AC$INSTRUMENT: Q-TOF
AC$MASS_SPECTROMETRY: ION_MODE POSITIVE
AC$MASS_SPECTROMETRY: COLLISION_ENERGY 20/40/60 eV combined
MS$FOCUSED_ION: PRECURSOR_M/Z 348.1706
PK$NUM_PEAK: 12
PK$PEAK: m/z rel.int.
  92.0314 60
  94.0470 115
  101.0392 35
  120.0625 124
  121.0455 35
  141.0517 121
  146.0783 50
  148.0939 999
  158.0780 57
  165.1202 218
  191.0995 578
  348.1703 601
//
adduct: [M+H]+
neutral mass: 347.1621
precursor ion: C16H22F4N3O+
fragments: 191.0995 C8H13F2N2O+; 165.1202 C7H15F2N2+; 148.0939 C7H12F2N+
formula: C16H21F4N3O
rdbe: 6
groups: tertiary amine; urea; benzene ring; piperidine; aryl fluoride
smiles: O=C(NCCc1ccc(F)cc1F)NC1CCN(CC(F)F)CC1
